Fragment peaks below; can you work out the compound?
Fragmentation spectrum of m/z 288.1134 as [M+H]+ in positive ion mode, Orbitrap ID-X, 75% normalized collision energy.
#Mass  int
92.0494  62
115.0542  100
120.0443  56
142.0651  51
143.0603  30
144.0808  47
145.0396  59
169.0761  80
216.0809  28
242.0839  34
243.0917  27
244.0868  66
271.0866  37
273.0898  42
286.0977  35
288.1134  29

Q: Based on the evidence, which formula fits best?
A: C18H13N3O
Q: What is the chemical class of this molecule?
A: Pyridoindoles
Q: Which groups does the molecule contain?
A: benzene ring, indole, pyrimidine
Q: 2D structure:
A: O=c1c2ccccc2nc2n1CCc1c-2[nH]c2ccccc12
Q: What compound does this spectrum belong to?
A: Rutaecarpine
